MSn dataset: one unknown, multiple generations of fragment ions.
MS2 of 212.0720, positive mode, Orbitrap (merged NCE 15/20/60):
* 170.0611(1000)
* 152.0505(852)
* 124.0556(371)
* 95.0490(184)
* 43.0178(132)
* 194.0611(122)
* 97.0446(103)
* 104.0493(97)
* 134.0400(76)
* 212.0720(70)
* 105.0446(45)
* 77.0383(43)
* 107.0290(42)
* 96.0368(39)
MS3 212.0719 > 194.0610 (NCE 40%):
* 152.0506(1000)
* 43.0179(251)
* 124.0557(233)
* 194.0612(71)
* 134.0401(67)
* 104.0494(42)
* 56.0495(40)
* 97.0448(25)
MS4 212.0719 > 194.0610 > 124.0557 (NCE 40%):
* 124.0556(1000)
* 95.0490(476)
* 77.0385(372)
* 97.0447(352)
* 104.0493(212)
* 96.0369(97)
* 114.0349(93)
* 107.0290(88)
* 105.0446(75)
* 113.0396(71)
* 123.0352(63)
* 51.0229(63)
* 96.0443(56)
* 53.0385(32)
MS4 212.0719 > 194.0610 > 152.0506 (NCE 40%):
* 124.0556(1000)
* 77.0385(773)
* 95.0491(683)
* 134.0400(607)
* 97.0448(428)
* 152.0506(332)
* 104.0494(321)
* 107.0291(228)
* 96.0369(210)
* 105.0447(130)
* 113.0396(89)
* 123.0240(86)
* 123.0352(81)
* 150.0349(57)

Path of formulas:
C10H11FNO3+ -(H2O)-> C10H9FNO2+ -(C3H2O2)-> C7H7FN+
C10H11FNO3+ -(H2O)-> C10H9FNO2+ -(C2H2O)-> C8H7FNO+
Adduct: [M+H]+
Formula: C10H10FNO3
Smiles: CC(=O)N(C)c1c(F)cccc1C(=O)O
